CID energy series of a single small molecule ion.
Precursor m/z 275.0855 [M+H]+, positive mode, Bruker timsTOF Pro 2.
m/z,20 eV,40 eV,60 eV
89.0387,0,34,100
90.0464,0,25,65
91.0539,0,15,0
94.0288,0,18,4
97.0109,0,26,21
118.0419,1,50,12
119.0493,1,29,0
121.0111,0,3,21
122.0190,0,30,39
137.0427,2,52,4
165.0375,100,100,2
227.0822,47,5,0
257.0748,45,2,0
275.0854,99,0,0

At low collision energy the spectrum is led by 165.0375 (C9H9OS+); at high energy, 89.0387 (C7H5+) takes over.
formula: C14H14N2O2S
smiles: c1cc(CSC)cc(C(=O)Nc2ncccc2O)c1
